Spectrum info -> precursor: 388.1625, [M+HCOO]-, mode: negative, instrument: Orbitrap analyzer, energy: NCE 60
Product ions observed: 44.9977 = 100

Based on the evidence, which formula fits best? C17H21N5O3
Output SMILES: Cc1noc(C2CCN(C(=O)c3ccc(CNC(N)=O)cc3)CC2)n1
